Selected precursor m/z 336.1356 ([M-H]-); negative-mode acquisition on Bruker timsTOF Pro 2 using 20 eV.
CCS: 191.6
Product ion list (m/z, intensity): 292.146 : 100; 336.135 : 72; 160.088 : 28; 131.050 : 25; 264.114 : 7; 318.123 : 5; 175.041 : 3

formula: C19H19N3O3
smiles: CCn1c(NC(=O)CCc2ccccc2C(=O)O)nc2ccccc21
